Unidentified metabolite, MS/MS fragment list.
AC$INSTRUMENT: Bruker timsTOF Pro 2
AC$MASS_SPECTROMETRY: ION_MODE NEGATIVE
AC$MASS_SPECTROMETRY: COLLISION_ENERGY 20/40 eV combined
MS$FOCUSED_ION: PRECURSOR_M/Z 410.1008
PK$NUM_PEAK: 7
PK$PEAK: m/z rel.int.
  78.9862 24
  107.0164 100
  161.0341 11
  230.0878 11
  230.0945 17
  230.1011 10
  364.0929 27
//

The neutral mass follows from [M+HCOO]- as 410.1008 - 44.9982 = 365.1026 Da.
Of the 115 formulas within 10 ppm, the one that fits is C14H18F3N3O3S (+1.4 ppm, RDBE 6).
Top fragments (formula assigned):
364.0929 C14H17F3N3O3S-, loss of formic acid from the adduct (CH2O2)
161.0341 C6H4F3N2-, loss of C9H15NO5S
107.0164 C3H7O2S-, loss of C12H12F3N3O3
78.9862 CH3O2S-, loss of C14H16F3N3O3
Give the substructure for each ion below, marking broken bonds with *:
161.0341 *N(*)c1ccc(C(F)(F)F)cn1
107.0164 *C(C)S(C)(=O)=O
78.9862 *S(C)(=O)=O
Pretty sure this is 2-methanesulfonyl-1-{4-[5-(trifluoromethyl)pyridin-2-yl]piperazin-1-yl}propan-1-one, C14H18F3N3O3S, SMILES CC(C(=O)N1CCN(c2ccc(C(F)(F)F)cn2)CC1)S(C)(=O)=O.
